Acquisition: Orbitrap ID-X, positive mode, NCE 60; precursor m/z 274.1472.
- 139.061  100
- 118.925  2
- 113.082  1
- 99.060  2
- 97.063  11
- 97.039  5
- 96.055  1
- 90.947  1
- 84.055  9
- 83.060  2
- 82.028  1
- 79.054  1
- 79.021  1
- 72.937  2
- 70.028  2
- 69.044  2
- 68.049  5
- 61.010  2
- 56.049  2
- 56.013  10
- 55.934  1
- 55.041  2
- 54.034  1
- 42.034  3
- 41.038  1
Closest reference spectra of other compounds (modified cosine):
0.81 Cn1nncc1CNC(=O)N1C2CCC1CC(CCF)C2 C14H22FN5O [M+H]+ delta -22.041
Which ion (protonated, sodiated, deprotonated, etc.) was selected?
[M+H]+
From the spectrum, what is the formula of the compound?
C11H17F2N5O
From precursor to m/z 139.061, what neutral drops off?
C6H11F2N
Functional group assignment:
urea
Report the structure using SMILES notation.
Cn1nncc1CNC(=O)NC1CCC(F)(F)CC1
